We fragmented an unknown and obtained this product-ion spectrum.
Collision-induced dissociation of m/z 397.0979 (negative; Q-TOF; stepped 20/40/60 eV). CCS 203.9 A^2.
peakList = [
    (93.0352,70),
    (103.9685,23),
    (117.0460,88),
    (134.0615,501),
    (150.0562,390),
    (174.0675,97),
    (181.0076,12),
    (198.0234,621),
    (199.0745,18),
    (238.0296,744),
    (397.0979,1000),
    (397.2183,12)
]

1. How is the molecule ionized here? [M-H]-
2. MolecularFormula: C19H18N4O4S
3. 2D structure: C(=O)(NC)c1ccc(S(=O)(=O)Nc2nnc(-c3ccc4c(c3)CCC4)o2)cc1
4. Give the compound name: 4-{[5-(2,3-dihydro-1H-inden-5-yl)-1,3,4-oxadiazol-2-yl]sulfamoyl}-N-methylbenzamide
